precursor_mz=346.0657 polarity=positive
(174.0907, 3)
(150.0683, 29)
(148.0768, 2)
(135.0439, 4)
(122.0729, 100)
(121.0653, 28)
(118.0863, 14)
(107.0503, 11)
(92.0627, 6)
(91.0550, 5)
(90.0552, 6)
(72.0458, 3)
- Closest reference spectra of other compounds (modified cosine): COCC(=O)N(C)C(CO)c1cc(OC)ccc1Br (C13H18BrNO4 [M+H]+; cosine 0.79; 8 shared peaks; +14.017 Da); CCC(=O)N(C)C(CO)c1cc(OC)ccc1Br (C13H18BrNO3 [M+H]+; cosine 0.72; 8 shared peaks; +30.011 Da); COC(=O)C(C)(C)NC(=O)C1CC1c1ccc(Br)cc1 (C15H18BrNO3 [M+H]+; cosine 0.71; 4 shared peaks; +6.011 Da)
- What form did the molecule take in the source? [M+H]+
- Composition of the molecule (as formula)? C14H20BrNO4
- Which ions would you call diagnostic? 91.0550 = benzyl/tropylium
- Putative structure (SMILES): CCOCC(=O)N(C)C(CO)c1cc(OC)ccc1Br
- Instrument: Bruker timsTOF Pro 2
- Which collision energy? 40 eV
- CCS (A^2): 168.7
